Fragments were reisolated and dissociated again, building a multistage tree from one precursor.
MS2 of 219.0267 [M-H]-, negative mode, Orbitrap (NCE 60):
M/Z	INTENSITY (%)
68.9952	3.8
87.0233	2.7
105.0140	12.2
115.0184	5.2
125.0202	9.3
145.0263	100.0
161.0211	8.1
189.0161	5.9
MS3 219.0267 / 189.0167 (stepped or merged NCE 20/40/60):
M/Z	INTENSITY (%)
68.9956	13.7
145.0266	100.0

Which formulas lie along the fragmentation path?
C9H6F3O3-, minus CH2O gives C8H4F3O2-
What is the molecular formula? C9H7F3O3. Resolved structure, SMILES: COc1cc(C(F)(F)F)ccc1C(=O)O.
